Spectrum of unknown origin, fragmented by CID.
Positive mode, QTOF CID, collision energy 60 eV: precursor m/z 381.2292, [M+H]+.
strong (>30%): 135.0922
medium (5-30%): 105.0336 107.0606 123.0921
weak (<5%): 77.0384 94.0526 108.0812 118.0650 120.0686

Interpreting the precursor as [M+H]+ gives M = 381.2292 - 1.0073, i.e. 380.2219 Da.
Note: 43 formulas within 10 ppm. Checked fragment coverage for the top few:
C19H29FN4O3 -1.2 ppm, 100%
C22H28N4O2 +1.8 ppm, 100%
C20H33N2O3P -2.5 ppm, 100%
Tied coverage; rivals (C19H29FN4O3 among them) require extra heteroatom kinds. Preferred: C22H28N4O2, +1.8 ppm, RDBE 11.
Identify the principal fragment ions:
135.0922 C8H11N2+, loss of C14H18N2O2
123.0921 C7H11N2+, loss of C15H18N2O2
120.0686 C7H8N2+, loss of C15H21N2O2
107.0606 C6H7N2+, loss of C16H22N2O2
105.0336 C7H5O+, loss of C15H24N4O; benzoyl
94.0526 C5H6N2+, loss of C17H23N2O2
Proposed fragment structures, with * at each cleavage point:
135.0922 *Cc1cnc2n1CCCC2
123.0921 *c1cnc2n1CCCC2
120.0686 *c1cnc2n1CCCC2
105.0336 *C(=O)c1ccccc1
Annotation: CC1(C(=O)NCc2cnc3n2CCCC3)CCCN(C(=O)c2ccccc2)C1, C22H28N4O2
Exact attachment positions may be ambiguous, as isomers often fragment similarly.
